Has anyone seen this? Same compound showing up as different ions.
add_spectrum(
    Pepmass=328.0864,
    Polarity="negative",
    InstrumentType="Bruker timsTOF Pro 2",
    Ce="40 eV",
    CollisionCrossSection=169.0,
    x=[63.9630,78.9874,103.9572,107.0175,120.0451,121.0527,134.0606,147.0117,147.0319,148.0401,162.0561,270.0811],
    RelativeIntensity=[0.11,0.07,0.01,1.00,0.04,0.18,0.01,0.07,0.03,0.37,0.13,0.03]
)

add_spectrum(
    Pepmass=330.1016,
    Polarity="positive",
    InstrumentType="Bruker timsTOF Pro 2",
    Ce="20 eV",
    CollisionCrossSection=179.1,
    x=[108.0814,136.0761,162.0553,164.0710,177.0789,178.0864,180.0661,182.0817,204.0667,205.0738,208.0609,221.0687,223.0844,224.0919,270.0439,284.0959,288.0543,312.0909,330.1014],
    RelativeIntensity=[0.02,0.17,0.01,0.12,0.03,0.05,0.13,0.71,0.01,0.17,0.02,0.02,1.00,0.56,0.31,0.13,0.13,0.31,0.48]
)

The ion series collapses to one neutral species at 329.0937 from 328.0864 as [M-H]-; 329.0943 from 330.1016 as [M+H]+.
formula	C14H19NO6S
fragments	from the [M-H]- precursor, 162.0561 C9H8NO2-, 148.0401 C8H6NO2-, 147.0117 C5H7O3S-, 107.0175 C3H7O2S-, 63.9630 O2S-
smiles	C(C(=O)Nc1ccc(OCC(=O)O)cc1C)S(=O)(=O)C(C)C
